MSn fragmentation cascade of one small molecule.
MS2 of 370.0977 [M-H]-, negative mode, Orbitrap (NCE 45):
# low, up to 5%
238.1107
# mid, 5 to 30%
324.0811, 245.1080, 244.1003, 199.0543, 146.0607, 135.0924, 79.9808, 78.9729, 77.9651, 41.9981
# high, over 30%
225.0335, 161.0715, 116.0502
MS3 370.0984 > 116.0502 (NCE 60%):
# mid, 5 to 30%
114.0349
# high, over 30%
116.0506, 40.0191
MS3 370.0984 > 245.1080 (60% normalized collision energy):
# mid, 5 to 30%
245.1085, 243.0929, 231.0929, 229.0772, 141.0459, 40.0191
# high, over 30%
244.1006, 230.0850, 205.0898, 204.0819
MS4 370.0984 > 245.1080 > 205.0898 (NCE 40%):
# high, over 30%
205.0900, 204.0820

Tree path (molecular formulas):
C17H16N5O3S- -(C9H10N4O3S)-> C8H6N-
{"formula": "C17H17N5O3S", "smiles": "Cc1cc(S(N)(=O)=O)cc(NC(=O)c2cccc(-n3ccnn3)c2)c1C"}
